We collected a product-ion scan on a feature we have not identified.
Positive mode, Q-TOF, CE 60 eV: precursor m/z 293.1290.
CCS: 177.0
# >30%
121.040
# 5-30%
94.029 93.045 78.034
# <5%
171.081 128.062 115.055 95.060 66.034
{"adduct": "[M+H]+", "formula": "C18H16N2O2", "smiles": "O=C(Cc1coc2cc3c(cc12)CCC3)Nc1cccnc1"}
